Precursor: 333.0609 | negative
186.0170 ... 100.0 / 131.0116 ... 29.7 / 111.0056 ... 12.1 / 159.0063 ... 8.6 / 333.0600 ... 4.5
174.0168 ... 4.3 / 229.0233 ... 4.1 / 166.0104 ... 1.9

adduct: [M-H]-
neutral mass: 334.0678
formula: C15H9F3N4O2
smiles: c1cccc(-c2noc(CNC(=O)c3cc(F)c(F)c(F)c3)n2)n1
instrument: Bruker timsTOF Pro 2
collision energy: 20/40/60 eV combined
ccs: 176.4
